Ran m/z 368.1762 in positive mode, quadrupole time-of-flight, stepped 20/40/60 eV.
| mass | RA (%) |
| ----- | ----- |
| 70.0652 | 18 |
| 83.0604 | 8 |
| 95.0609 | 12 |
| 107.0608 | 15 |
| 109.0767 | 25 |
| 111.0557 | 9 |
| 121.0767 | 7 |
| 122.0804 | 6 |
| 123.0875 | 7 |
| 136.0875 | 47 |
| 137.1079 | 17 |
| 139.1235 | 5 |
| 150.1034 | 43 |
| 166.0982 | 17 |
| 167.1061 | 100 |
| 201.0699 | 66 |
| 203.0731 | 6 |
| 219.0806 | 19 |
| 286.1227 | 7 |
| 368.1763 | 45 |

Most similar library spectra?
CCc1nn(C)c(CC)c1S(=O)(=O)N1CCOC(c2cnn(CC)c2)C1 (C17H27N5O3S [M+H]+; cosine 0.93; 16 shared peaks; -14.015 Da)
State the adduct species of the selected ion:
[M+H]+
What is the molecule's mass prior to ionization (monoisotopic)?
367.1678
Possible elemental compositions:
C16H25N5O3S (+3.0 ppm), C18H23F2N3O3 (-5.0 ppm), C11H23F2N9OS (-6.8 ppm), C18H26ClN3O3 (+7.2 ppm); 56 CHNOPSFCl formulas within 10 ppm
Formula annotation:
C16H25N5O3S
Composition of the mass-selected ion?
C16H26N5O3S+
Best-matching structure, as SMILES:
CCc1nn(C)c(CC)c1S(=O)(=O)N1CCOC(c2cnn(C)c2)C1
